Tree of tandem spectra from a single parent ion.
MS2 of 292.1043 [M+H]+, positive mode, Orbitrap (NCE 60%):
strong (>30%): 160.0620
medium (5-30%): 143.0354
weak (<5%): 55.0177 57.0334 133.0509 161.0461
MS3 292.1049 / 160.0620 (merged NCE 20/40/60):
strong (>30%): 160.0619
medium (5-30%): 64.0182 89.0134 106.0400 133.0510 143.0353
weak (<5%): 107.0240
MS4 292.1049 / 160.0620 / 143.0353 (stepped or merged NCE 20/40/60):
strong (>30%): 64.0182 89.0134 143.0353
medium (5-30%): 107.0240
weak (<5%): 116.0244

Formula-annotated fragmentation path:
C12H14N5O4+, minus C5H8O4 gives C7H6N5+, minus H3N gives C7H3N4+
Proposed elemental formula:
C12H13N5O4
Natural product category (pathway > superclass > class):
Carbohydrates; Nucleosides; Purine nucleos(t)ides
Which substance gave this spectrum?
Toyocamycin
What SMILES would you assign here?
N#Cc1cn(C2OC(CO)C(O)C2O)c2ncnc(N)c12
